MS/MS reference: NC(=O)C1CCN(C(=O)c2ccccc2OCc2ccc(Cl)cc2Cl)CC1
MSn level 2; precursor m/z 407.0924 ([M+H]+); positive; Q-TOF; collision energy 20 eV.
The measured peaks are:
+++ [over 30%]: 129.103 158.977 407.094
++ [5 to 30%]: 112.076 127.087 155.082 278.998
CCS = 190.4
